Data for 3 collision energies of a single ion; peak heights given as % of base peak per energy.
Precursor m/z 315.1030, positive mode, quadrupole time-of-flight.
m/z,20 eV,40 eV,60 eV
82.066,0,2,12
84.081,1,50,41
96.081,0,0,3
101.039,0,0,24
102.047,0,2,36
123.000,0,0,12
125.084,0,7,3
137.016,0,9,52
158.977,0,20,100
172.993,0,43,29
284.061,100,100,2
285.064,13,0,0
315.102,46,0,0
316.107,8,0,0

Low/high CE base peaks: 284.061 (C14H16Cl2NO+) / 158.977 (C7H5Cl2+).
ADDUCT: [M+H]+
FORMULA: C15H20Cl2N2O
SMILES: c1(Cl)c(Cl)cccc1CCC(=O)N1CCCC1CNC
